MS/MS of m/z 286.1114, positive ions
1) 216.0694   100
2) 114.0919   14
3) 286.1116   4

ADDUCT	[M+H]+
NEUTRAL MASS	285.1035
FORMULA	C13H19NO4S
SMILES	CCCC(=O)NCCOc1ccc(S(C)(=O)=O)cc1
INSTRUMENT	Bruker timsTOF Pro 2
COLLISION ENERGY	20 eV
CCS	166.1
